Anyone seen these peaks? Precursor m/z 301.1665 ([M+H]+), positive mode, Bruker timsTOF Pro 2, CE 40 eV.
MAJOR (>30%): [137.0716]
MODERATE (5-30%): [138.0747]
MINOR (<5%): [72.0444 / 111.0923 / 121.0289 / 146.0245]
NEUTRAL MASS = 300.1586
PRECURSOR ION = C16H21N4O2+
FRAGMENTS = 137.0716 C7H9N2O+; 72.0444 C3H6NO+
FORMULA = C16H20N4O2
RDBE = 9
GROUPS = amide, benzene ring, pyrazole
SMILES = Cc1nn(C)c(C)c1C(=O)Nc1ccc(C(=O)N(C)C)cc1
NAME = N-[4-(dimethylcarbamoyl)phenyl]-1,3,5-trimethyl-1H-pyrazole-4-carboxamide
